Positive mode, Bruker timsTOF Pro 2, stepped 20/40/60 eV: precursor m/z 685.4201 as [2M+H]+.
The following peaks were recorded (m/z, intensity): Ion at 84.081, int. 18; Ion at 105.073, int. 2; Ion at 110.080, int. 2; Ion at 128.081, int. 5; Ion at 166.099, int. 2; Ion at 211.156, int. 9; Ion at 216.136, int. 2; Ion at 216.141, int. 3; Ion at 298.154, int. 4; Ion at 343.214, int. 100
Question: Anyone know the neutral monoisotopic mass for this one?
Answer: 342.2056
Question: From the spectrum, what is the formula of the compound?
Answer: C19H26N4O2
Question: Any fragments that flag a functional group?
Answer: 84.081 = tetrahydropyridinium (piperidine type)
Question: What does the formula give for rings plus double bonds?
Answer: 9
Question: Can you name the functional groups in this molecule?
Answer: amide, tertiary amine, benzene ring, piperidine
Question: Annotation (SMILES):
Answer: c1cccc(CC(=O)N2CCCCC2c2nnc(CN(C)C)o2)c1C
